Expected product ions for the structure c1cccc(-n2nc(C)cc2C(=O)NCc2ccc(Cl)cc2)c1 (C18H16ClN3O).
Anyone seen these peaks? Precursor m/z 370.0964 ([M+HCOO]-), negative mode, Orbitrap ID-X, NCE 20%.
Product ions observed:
Ion m/z: 44.9977,116.0500,135.9952,138.0108,157.0763,166.0056,324.0901
I: 24,14,5,4,22,16,100
assignment: -,C8H6N-,-,C7H5ClN-,C10H9N2-,C8H5ClNO-,C18H15ClN3O-
